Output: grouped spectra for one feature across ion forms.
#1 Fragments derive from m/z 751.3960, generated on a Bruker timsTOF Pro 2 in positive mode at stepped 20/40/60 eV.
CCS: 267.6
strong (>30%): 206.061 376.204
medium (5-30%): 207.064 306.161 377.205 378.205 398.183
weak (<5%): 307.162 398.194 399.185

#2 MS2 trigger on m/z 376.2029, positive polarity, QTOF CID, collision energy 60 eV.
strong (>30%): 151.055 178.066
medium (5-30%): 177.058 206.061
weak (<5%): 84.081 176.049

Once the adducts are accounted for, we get 375.1944 from 751.3960 as [2M+H]+, 375.1956 from 376.2029 as [M+H]+.
Formula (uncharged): C23H25N3O2. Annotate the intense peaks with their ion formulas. from the [M+H]+ precursor, 206.061 C14H8NO+, 178.066 C13H8N+, 177.058 C13H7N+, 151.055 C12H7+. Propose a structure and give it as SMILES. CC(C)C(=O)N1CCC(NC(=O)c2ccccc2-c2ccccc2C#N)CC1.
